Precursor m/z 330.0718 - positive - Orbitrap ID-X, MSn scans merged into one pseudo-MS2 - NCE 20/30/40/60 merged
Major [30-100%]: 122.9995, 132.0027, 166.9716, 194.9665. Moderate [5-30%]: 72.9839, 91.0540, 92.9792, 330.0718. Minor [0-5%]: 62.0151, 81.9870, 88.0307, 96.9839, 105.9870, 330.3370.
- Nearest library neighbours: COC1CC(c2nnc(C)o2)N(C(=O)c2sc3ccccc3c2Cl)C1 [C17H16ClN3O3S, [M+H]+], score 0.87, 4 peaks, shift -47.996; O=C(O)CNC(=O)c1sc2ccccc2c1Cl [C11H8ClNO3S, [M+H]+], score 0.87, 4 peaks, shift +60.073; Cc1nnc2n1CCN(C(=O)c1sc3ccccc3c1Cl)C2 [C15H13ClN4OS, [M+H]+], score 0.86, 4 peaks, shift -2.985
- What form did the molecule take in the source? [M+H]+
- Anyone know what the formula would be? C18H16ClNOS
- Translate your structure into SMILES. O=C(NCCCc1ccccc1)c1sc2ccccc2c1Cl
